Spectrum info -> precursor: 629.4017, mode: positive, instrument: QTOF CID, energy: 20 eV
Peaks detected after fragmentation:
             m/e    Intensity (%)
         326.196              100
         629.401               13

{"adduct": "[2M+Na]+", "neutral_mass": "303.2059", "formula": "C16H25N5O", "fragments": "326.196 C16H25N5NaO+"}
